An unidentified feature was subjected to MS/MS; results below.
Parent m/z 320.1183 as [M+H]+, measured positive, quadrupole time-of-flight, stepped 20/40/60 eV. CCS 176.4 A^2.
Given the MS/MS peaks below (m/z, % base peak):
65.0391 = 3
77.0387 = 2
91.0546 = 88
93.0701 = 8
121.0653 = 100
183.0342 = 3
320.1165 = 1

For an [M+H]+ ion, the uncharged species has mass 320.1183 - 1.0073 = 319.1110 Da.
formula_candidates=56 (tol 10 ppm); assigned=C14H17N5O2S; error=+2.3 ppm; rdbe=9
Breaking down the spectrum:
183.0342 C6H7N4OS+, loss of C8H11NO
121.0653 C8H9O+, loss of C6H9N5OS
93.0701 C7H9+, loss of C7H9N5O2S
91.0546 C7H7+, loss of C7H11N5O2S; benzyl/tropylium
65.0391 C5H5+, loss of C9H13N5O2S
Identified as 2-[(1-cyclopropyl-1H-1,2,3,4-tetrazol-5-yl)sulfanyl]-N-[(2-methoxyphenyl)methyl]acetamide (C14H17N5O2S); SMILES: COc1ccccc1CNC(=O)CSc1nnnn1C1CC1
Isomers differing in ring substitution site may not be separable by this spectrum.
